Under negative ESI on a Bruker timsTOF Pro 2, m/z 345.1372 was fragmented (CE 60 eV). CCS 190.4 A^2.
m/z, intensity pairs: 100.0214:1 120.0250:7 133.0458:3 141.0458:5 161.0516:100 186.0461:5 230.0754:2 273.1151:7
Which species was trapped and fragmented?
[M-H]-
Top-ranked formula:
C17H19FN4O3
Enter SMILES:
CCOC(=O)N1CCN(C(=O)c2cc(-c3ccc(F)cc3)[nH]n2)CC1
Name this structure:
ethyl 4-[5-(4-fluorophenyl)-1H-pyrazole-3-carbonyl]piperazine-1-carboxylate
